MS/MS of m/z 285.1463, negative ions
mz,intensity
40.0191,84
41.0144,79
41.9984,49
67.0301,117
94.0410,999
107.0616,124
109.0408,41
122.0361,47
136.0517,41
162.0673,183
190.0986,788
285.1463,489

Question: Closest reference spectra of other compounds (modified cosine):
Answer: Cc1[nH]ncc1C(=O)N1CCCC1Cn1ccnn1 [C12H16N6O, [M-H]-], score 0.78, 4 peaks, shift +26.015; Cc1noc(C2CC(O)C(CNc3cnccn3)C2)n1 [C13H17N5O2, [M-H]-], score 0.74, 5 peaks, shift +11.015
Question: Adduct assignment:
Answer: [M-H]-
Question: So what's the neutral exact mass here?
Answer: 286.1542
Question: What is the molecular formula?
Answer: C14H18N6O
Question: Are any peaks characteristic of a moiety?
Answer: 41.9984 = cyanate
Question: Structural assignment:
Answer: Cc1cc(=O)[nH]c(N2CCCC(Nc3cnccn3)C2)n1
Question: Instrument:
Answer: Orbitrap ID-X, MSn scans merged into one pseudo-MS2
Question: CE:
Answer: stepped or merged NCE 20/30/40/60
